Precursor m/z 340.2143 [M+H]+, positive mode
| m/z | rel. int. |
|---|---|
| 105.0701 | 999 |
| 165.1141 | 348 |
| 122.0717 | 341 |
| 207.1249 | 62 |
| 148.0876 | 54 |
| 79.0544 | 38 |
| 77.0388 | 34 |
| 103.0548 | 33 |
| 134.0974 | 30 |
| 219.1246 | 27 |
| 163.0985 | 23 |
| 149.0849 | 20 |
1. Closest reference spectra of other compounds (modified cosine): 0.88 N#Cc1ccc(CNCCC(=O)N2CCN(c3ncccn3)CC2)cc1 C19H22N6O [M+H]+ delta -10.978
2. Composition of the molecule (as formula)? C19H25N5O
3. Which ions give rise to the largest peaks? 207.1249 C10H15N4O+, 165.1141 C8H13N4+, 148.0876 C8H10N3+, 122.0717 C6H8N3+, 105.0701 C8H9+
4. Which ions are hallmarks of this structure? 77.0388 = phenyl
5. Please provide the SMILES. Cc1cccc(CNCCC(=O)N2CCN(c3ncccn3)CC2)c1
6. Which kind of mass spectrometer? Bruker timsTOF Pro 2
7. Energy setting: 40 eV
8. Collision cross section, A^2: 192.7
